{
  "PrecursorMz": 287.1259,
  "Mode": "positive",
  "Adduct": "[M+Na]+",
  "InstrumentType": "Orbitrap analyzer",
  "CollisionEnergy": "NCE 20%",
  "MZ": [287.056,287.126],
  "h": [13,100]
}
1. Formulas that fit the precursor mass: C15H20O4 (+2.0 ppm), C12H21FO5 (-2.4 ppm), C8H17F5N4 (-2.5 ppm), C16H16N4 (-3.1 ppm); 6 CHNOPSFCl formulas within 5 ppm
2. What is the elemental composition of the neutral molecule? C15H20O4
